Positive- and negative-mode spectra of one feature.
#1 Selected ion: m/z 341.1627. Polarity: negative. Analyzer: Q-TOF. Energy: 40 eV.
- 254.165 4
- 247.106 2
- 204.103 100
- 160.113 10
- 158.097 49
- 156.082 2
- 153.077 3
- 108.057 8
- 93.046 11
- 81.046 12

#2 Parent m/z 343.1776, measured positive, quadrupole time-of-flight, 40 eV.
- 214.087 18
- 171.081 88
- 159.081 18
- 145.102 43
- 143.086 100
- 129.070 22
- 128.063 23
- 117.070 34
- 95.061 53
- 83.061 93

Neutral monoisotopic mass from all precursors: 342.1700 from 341.1627 as [M-H]-; 342.1703 from 343.1776 as [M+H]+.
1. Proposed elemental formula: C18H22N4O3
2. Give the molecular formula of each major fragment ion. from the [M+H]+ precursor, 171.081 C12H11O+; 145.102 C11H13+; 143.086 C11H11+; 95.061 C5H7N2+; 83.061 C4H7N2+
3. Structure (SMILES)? Cc1n[nH]cc1CNC(=O)N1CCC(c2ccccc2C(=O)O)CC1
